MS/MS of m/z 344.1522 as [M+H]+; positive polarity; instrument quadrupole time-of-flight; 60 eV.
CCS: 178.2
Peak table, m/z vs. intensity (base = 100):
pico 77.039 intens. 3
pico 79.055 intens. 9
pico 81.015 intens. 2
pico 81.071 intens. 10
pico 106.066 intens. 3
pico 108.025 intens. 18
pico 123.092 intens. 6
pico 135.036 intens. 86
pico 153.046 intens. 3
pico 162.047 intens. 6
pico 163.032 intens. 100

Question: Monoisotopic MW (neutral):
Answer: 343.1445
Question: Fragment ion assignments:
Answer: 162.047 C8H5FN3+, 135.036 C7H4FN2+, 123.092 C7H11N2+, 106.066 C7H8N+, 81.071 C6H9+
Question: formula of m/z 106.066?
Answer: C7H8N+
Question: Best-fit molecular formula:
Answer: C17H18FN5O2
Question: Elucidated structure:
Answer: c1(C(=O)NC2(c3noc(C)n3)CCCCC2)cc(F)cc2[nH]cnc12
